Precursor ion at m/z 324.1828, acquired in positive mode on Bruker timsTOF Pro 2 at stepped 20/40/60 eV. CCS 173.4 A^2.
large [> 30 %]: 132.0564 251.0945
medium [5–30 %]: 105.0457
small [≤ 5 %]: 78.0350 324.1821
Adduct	[M+H]+
Neutral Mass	323.1746
Precursor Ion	C18H22N5O+
Fragments	251.0945 C14H11N4O+, 132.0564 C7H6N3+
Neutral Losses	C4H11N (diethylamine) to 251.0945
Formula	C18H21N5O
Rdbe	11
Groups	amide; aniline nitrogen; benzene ring; pyrazole; pyrimidine
Smiles	CCN(CC)C(=O)c1ccc(NCc2cnc3ccnn3c2)cc1
